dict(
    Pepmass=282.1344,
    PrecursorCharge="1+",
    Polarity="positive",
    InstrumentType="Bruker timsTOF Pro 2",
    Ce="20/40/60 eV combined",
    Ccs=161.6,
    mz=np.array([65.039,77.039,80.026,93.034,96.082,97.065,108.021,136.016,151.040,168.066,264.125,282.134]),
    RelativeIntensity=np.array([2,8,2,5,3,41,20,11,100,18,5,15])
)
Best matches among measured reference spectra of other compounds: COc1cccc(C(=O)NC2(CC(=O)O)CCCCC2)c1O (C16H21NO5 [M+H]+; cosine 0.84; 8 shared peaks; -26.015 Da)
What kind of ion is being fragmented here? [M+H]+
Chemical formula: C14H19NO5
Give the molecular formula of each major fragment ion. 151.040 C8H7O3+; 108.021 C6H4O2+; 97.065 C6H9O+
Annotated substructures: amide; phenol; alcohol; methoxy; benzene ring
Predicted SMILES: COc1cccc(C(=O)NCC2(O)CCOC2C)c1O
